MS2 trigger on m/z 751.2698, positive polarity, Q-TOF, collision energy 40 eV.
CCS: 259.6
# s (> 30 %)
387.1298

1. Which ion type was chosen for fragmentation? [2M+Na]+
2. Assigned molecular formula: C19H19F3N2O2
3. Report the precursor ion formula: C38H38F6N4NaO4+
